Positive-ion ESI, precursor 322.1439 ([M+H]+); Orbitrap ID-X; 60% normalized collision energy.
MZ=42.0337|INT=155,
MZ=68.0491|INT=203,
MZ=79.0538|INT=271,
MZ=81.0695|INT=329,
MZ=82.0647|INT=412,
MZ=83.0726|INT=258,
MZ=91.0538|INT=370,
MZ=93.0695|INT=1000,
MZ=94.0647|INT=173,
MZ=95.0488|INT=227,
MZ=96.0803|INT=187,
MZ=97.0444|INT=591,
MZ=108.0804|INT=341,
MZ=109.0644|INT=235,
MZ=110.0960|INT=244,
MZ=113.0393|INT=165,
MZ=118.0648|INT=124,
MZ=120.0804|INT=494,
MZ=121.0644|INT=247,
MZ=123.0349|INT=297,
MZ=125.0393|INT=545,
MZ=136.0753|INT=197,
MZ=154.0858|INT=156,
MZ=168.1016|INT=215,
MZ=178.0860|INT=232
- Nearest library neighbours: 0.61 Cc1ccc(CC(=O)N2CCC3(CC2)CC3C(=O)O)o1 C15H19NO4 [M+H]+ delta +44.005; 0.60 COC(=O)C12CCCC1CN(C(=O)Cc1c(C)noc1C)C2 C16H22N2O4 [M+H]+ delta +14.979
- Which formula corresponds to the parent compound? C17H20FNO4
- Formula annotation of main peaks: 125.0393 C7H6FO+, 120.0804 C8H10N+, 108.0804 C7H10N+, 97.0444 C6H6F+, 93.0695 C7H9+, 91.0538 C7H7+, 82.0647 C5H8N+, 81.0695 C6H9+
- Give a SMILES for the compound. COC(=O)C1CC12CCN(C(=O)COc1ccc(F)cc1)CC2
